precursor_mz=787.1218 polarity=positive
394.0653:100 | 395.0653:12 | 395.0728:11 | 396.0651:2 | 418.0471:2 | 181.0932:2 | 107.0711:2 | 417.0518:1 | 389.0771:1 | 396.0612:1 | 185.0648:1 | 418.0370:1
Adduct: [2M+H]+
Formula: C15H15N5O4S2
Groups: sulfone; aniline nitrogen; sulfonamide; benzene ring
Smiles: CS(=O)(=O)Cc1ccccc1NS(=O)(=O)c1cccc(-n2cnnn2)c1
Instrument: Bruker timsTOF Pro 2
Collision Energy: 20 eV
Ccs: 251.3
